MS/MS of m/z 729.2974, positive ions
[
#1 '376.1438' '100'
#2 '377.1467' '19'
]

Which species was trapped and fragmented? [2M+Na]+
Molecular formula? C20H20FN3O2
Instrument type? Bruker timsTOF Pro 2
CE: 60 eV
CCS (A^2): 254.9
